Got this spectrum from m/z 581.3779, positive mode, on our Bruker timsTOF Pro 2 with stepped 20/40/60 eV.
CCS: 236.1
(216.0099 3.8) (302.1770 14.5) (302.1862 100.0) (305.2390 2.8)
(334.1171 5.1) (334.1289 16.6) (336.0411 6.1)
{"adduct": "[2M+Na]+", "formula": "C15H25N3O2", "smiles": "CCC(CO)N1CCN(C(=O)c2[nH]c(C)cc2C)CC1"}
